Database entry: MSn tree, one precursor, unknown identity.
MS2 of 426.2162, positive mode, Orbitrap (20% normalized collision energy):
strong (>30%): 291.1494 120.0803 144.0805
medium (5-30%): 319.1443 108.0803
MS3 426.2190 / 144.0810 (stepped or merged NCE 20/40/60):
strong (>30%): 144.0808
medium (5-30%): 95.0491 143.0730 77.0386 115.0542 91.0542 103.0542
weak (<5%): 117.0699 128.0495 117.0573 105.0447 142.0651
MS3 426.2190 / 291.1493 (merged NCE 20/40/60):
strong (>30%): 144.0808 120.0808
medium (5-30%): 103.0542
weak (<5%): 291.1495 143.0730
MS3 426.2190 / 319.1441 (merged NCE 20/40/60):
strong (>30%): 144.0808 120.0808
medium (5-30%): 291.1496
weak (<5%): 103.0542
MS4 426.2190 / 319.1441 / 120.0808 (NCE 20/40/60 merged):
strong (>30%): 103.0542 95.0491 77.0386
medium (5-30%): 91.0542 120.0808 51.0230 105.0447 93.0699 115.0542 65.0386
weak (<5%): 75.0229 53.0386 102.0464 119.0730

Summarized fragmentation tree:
C27H28N3O2+, minus C17H18N2O2 gives C10H10N+
C27H28N3O2+, minus C8H9NO gives C19H19N2O+
C27H28N3O2+, minus C7H9N gives C20H19N2O2+, minus C12H9NO2 gives C8H10N+
ADDUCT	[M+H]+
FORMULA	C27H27N3O2
CLASS	Amino acids, peptides, and analogues
NAME	pf74
SMILES	O=C(C(Cc1ccccc1)NC(=O)Cc1c(C)[nH]c2ccccc12)N(C)c1ccccc1
